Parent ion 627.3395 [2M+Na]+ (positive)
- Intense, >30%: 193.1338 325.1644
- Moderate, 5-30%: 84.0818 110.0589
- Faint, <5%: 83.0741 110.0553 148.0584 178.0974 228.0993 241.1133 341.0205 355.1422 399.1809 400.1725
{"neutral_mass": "302.1743", "formula": "C16H22N4O2", "fragments": "325.1644 C16H22N4NaO2+, 193.1338 C11H17N2O+, 110.0589 C6H8NO+", "rdbe": "8", "smiles": "Cc1nc(CN2CCCCC2c2noc(C3CC3)n2)oc1C", "instrument": "Bruker timsTOF Pro 2", "collision_energy": "20/40/60 eV combined", "ccs": "240.1"}
